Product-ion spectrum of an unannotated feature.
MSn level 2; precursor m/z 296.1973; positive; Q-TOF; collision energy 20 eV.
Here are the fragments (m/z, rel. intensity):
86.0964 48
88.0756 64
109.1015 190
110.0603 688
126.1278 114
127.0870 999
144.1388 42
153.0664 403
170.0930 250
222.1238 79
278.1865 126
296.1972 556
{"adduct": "[M+H]+", "neutral_mass": "295.1896", "precursor_ion": "C15H26N3O3+", "fragments": "170.0930 C7H12N3O2+; 153.0664 C7H9N2O2+; 127.0870 C6H11N2O+; 110.0603 C6H8NO+; 109.1015 C8H13+", "formula": "C15H25N3O3", "rdbe": "5", "groups": "urea", "smiles": "Cc1nc(CNC(=O)NC2CC(C)(C)OC2(C)C)oc1C"}
